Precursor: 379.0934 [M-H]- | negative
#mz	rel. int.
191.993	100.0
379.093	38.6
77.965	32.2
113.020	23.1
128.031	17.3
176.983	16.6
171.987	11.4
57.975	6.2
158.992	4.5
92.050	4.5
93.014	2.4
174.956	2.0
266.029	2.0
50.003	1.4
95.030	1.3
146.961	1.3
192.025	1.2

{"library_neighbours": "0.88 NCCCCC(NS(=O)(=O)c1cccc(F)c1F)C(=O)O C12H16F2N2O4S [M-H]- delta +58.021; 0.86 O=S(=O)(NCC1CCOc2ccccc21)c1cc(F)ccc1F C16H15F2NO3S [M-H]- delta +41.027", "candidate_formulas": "C18H18F2N2O3S (+0.1 ppm), C26H14F2O (-1.6 ppm), C14H25N2O4PS2 (+3.5 ppm), C15H25ClF4S2 (-4.1 ppm); 82 CHNOPSFCl formulas within 5 ppm", "formula": "C18H18F2N2O3S", "fragments": "191.993 C6H4F2NO2S-, 176.983 C6H3F2O2S-, 158.992 C6H4FO2S-, 113.020 C6H3F2-, 92.050 C6H6N-, 77.965 NO2S-, 57.975 CNS-", "smiles": "O=C(Nc1ccccc1)C1CCN(S(=O)(=O)c2cccc(F)c2F)CC1", "instrument": "Orbitrap ID-X", "collision_energy": "merged NCE 20/30/60"}
